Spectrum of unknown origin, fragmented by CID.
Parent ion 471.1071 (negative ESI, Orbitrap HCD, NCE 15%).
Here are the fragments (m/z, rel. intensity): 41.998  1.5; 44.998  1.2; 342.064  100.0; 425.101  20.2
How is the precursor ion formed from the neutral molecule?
[M+HCOO]-
Calculated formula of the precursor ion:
C22H20ClN4O6-
The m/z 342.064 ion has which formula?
C17H13ClN3O3-
Neutral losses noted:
CH2O2 (formic acid from the adduct) to 425.101
From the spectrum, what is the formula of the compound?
C21H19ClN4O4
Write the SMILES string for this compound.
COc1cc2nccc(Oc3ccc(NC(=O)NC4CC4)c(Cl)c3)c2cc1C(N)=O
Which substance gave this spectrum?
Lenvatinib
